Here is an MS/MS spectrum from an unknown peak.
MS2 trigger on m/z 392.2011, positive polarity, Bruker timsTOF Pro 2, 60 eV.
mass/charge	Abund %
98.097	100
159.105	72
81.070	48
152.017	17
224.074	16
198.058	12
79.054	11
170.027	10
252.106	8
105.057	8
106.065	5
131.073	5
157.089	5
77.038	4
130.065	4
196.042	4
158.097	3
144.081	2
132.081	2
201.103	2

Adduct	[M+H]+
Formula	C20H29N3O3S
Smiles	CCS(=O)(=O)c1ccc(N2CCC(NC(=O)NC34CCCC3C4)CC2)cc1
Name	3-{bicyclo[3.1.0]hexan-1-yl}-1-{1-[4-(ethanesulfonyl)phenyl]piperidin-4-yl}urea
